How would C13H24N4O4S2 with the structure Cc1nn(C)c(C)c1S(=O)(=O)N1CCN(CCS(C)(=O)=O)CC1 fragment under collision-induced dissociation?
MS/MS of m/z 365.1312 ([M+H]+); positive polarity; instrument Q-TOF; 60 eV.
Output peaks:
'68.050': 10; '70.066': 40; '78.986': 5; '82.066': 24; '83.061': 30; '83.073': 5; '84.069': 69; '84.081': 44; '97.076': 24; '109.076': 78; '111.092': 32; '113.108': 100; '123.092': 9; '125.071': 23; '150.059': 39; '173.039': 74
